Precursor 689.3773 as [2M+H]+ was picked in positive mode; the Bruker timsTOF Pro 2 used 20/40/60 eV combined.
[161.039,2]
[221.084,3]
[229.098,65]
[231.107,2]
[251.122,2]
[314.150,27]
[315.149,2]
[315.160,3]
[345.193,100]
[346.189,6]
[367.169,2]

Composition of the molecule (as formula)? C18H24N4O3
Fragment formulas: 345.193 C18H25N4O3+, 314.150 C17H20N3O3+, 229.098 C13H13N2O2+
Double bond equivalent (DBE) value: 9
Structure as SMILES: CNC(=O)CCN(C)C(=O)c1ccc2c(c1)[nH]c(=O)n2C1CCCC1
